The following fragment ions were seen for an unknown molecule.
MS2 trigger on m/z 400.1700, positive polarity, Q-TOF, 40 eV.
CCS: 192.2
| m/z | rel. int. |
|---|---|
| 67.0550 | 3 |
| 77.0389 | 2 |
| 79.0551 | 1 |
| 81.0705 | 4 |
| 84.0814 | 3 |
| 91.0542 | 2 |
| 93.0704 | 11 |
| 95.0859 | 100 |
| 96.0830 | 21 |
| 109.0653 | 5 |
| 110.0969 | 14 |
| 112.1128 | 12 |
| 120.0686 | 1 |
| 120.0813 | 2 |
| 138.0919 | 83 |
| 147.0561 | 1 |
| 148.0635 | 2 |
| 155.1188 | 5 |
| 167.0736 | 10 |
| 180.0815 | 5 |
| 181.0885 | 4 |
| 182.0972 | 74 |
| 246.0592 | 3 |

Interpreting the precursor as [M+H]+ gives M = 400.1700 - 1.0073, i.e. 399.1627 Da.
Accurate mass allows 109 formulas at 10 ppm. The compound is C21H25N3O3S (+2.7 ppm, 11 rings plus double bonds).
So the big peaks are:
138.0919 C8H12NO+, loss of C13H14N2O2S
112.1128 C7H14N+, loss of C14H12N2O3S
110.0969 C7H12N+, loss of C14H14N2O3S
96.0830 C6H10N+, loss of C15H16N2O3S
95.0859 C7H11+, loss of C14H15N3O3S
The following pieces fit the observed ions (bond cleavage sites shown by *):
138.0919 *C(=O)N1CCCC12CCC2
112.1128 *N1CCCC12CCC2
110.0969 *N1CCCC12CCC2
95.0859 *CCCC1(*)CCC1
Final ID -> C1CN(C(=O)NCc2ccccc2NS(=O)(=O)c2ccccc2)C2(C1)CCC2 | C21H25N3O3S
Isomeric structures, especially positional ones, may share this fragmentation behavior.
